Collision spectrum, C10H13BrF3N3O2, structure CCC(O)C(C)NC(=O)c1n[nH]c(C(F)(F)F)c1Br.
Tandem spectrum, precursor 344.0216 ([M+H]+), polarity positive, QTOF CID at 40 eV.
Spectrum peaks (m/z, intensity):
strong (>30%): 240.922
medium (5-30%): 86.097 113.992 164.916 192.910 220.916
weak (<5%): 164.922
